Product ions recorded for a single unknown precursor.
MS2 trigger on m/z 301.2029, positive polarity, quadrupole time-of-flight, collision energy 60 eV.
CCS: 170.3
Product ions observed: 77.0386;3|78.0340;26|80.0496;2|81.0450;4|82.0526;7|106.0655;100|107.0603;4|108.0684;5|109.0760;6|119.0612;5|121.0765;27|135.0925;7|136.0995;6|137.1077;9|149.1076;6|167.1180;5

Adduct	[M+H]+
Neutral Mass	300.1950
Precursor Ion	C17H25N4O+
Fragments	121.0765 C7H9N2+; 106.0655 C7H8N+; 78.0340 C5H4N+
Formula	C17H24N4O
Rdbe	8
Groups	secondary amine; pyridine; imidazole
Smiles	c1cn(CC)c(C2OCCC2CNC(C)c2ccccn2)n1
